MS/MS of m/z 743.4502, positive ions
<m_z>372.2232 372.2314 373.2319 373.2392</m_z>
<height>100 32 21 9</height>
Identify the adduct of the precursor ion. [2M+H]+. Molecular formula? C21H29N3O3. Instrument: Bruker timsTOF Pro 2. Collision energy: 20 eV.
